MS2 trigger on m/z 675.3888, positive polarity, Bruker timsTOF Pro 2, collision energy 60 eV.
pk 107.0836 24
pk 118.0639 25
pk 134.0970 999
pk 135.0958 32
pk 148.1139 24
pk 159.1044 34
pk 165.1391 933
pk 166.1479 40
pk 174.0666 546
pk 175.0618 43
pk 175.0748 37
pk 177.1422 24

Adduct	[2M+H]+
Neutral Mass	337.1903
Formula	C19H23N5O
Smiles	CN(Cc1cccc(N(C)C)c1)Cc1c(O)nnn1-c1ccccc1
